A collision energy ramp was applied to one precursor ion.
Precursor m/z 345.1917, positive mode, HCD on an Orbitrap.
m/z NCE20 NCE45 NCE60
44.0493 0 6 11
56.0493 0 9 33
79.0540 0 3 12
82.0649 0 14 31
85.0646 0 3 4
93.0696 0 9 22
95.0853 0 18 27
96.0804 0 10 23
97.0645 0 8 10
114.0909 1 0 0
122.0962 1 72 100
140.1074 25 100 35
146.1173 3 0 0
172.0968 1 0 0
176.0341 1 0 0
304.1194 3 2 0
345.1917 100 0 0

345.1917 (C18H25N4O3+) is most intense at low collision energy but is overtaken by 122.0962 (C8H12N+) at high collision energy.
1. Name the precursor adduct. [M+H]+
2. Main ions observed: 140.1074 C8H14NO+; 122.0962 C8H12N+; 97.0645 C6H9O+; 96.0804 C6H10N+; 95.0853 C7H11+; 93.0696 C7H9+; 82.0649 C5H8N+; 79.0540 C6H7+
3. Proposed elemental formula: C18H24N4O3
4. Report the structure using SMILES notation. CC1(c2cccc(NC(=O)CCC3CCNCC3)c2)NC(=O)NC1=O
